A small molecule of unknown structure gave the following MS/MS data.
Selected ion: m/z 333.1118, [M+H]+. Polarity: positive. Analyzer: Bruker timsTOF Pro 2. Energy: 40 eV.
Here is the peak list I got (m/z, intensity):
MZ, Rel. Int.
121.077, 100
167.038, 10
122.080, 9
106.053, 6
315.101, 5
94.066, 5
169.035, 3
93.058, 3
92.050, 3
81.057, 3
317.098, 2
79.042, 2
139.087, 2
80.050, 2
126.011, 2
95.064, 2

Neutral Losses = H2O (water) to 315.101
Formula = C16H17ClN4O2
Smiles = CC(=O)Nc1ccc(NC(=O)c2cc(N(C)C)ccn2)c(Cl)c1
